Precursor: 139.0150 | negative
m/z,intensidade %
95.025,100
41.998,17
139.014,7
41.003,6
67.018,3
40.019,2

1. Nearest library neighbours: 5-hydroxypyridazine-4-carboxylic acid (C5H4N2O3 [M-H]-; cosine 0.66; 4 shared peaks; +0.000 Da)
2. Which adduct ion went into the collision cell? [M-H]-
3. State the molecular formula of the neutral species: C5H4N2O3
4. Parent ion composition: C5H3N2O3-
5. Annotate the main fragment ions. 95.025 C4H3N2O-, 41.998 CNO-
6. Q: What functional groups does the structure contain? carboxylic acid
7. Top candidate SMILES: O=C(O)c1ccc(=O)[nH]n1
8. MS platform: Orbitrap ID-X
9. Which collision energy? merged NCE 15/20/60
